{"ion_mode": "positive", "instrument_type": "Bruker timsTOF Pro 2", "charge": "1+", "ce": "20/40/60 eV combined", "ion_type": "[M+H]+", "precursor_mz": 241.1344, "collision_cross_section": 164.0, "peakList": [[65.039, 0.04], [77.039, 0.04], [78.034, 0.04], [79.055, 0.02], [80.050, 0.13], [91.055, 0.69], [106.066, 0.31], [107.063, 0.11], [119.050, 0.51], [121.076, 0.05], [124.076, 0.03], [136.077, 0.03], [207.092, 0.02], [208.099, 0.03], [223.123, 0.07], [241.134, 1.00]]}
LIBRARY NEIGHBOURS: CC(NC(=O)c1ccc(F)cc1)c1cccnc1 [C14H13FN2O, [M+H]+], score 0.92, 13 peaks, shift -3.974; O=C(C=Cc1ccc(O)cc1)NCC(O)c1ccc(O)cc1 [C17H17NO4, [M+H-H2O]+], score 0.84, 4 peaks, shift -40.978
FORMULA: C15H16N2O
FRAGMENTS: 223.123 C15H15N2+; 121.076 C7H9N2+; 119.050 C8H7O+; 106.066 C7H8N+; 91.055 C7H7+; 80.050 C5H6N+; 78.034 C5H4N+; 77.039 C6H5+
NEUTRAL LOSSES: H2O (water) to 223.123
DIAGNOSTIC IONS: 77.039 = phenyl
SMILES: Cc1cccc(C(=O)NC(C)c2cccnc2)c1
